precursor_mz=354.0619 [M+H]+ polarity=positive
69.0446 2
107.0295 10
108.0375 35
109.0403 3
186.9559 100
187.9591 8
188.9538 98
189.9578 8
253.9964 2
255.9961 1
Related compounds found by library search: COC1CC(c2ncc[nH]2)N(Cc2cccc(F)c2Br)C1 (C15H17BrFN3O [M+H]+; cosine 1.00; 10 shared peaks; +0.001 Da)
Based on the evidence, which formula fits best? C15H17BrFN3O
Which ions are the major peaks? 186.9559 C7H5BrF+, 108.0375 C7H5F+, 107.0295 C7H4F+
Identify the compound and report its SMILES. COC1CC(c2ncc[nH]2)N(Cc2cccc(Br)c2F)C1
So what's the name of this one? 2-[(2S,4R)-1-[(3-bromo-2-fluorophenyl)methyl]-4-methoxypyrrolidin-2-yl]-1H-imidazole
Instrument: Bruker timsTOF Pro 2
Collision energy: 60 eV
Collision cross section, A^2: 167.6
